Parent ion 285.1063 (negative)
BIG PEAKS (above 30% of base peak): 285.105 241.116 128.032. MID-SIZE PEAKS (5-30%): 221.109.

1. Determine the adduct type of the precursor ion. [M-H]-
2. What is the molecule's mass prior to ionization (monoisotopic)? 286.1129
3. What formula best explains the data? C13H16F2N2O3
4. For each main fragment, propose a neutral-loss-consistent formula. 241.116 C12H15F2N2O-, 221.109 C12H14FN2O-, 128.032 C6H4F2N-
5. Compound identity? 2-{[6-(difluoromethyl)pyridin-3-yl]formamido}-3,3-dimethylbutanoic acid
6. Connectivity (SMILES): CC(C)(C)C(NC(=O)c1ccc(C(F)F)nc1)C(=O)O
7. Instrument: Bruker timsTOF Pro 2
8. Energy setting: 20 eV
9. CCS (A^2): 166.0
